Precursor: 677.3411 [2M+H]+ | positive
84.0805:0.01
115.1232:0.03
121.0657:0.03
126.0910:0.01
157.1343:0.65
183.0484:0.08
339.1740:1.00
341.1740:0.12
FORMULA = C17H26N2O3S
PRECURSOR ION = C34H53N4O6S2+
FRAGMENTS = 183.0484 C9H11O2S+, 157.1343 C8H17N2O+
SMILES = CC(=O)N1CCC(CN(C)C(C)c2ccc(S(C)(=O)=O)cc2)C1
NAME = 1-[3-({[1-(4-methanesulfonylphenyl)ethyl](methyl)amino}methyl)pyrrolidin-1-yl]ethan-1-one
INSTRUMENT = Bruker timsTOF Pro 2
COLLISION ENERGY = 20/40/60 eV combined
CCS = 247.8
